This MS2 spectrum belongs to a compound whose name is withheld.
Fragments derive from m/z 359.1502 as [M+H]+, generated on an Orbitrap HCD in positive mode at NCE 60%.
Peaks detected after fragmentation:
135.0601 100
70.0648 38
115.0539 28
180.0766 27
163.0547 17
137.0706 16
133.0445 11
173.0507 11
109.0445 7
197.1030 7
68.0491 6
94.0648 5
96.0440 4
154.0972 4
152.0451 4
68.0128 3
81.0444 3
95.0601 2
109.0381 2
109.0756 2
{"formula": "C18H19FN4O3", "smiles": "O=C(CC=Cc1ccccc1F)NC1CCN(c2cc(=O)[nH]c(=O)[nH]2)C1", "name": "N-[(3S)-1-(2,6-dioxo-1,2,3,6-tetrahydropyrimidin-4-yl)pyrrolidin-3-yl]-4-(2-fluorophenyl)but-3-enamide"}
